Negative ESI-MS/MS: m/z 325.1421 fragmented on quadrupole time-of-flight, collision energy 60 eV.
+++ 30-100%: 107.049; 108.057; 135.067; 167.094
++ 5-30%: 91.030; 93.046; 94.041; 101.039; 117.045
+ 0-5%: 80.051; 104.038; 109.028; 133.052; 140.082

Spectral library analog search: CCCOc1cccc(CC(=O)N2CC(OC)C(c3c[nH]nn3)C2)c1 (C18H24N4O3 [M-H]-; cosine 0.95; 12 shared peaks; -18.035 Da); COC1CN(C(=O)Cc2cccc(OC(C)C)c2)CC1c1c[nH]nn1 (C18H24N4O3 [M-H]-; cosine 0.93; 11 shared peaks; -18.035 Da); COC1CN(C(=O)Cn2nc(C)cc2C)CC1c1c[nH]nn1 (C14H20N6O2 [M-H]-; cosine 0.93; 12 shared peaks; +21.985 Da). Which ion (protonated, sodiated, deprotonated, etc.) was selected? [M-H]-. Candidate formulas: C16H18N6O2 (+0.8 ppm), C11H21F3N6S (-2.1 ppm), C14H31O2PS2 (-2.9 ppm), C12H24ClFN4O3 (-8.3 ppm); 44 CHNOPSFCl formulas within 10 ppm. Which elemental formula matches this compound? C16H18N6O2. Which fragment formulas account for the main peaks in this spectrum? 167.094 C7H11N4O-, 135.067 C6H7N4-, 108.057 C5H6N3-. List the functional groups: amide, methoxy, benzene ring, pyrrolidine, pyrazole. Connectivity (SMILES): COC1CN(C(=O)Cn2cc3ccccc3n2)CC1c1c[nH]nn1.
